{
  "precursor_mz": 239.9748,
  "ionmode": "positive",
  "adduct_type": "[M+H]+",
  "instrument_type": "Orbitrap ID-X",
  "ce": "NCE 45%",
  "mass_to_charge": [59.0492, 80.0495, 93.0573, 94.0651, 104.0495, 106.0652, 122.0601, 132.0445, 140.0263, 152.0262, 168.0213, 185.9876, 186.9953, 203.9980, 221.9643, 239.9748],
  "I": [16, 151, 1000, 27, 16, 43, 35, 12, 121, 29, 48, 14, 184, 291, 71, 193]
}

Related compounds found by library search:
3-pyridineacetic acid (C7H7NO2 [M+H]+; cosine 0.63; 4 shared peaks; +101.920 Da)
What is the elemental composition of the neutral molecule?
C8H8Cl3NO
Which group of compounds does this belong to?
Organoheterocyclic compounds / Pyridines and derivatives
Name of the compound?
PETCM
Propose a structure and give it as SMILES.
OC(Cc1ccncc1)C(Cl)(Cl)Cl
